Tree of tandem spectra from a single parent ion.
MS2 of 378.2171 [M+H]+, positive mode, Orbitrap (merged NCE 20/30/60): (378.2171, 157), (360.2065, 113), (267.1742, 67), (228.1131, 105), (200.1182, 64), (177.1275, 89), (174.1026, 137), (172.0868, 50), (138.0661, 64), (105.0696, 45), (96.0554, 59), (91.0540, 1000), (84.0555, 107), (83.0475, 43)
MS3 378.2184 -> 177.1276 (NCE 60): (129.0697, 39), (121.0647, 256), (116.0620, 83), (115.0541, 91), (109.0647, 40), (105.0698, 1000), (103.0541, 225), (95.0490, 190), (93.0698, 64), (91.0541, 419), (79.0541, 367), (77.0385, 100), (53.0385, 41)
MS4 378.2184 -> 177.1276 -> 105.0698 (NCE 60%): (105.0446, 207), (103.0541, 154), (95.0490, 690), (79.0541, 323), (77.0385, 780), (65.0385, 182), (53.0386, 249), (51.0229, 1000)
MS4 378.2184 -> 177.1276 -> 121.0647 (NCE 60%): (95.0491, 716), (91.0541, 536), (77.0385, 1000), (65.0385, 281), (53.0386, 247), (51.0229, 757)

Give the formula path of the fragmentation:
C23H28N3O2+ -(C11H11N3O)-> C12H17O+ -(C4H8O)-> C8H9+
C23H28N3O2+ -(C11H11N3O)-> C12H17O+ -(C4H8)-> C8H9O+
Which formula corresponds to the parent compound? C23H27N3O2
Best-matching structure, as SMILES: Cc1ccc(C(C)C)c(OC(C)C(=O)Nc2ccnn2Cc2ccccc2)c1
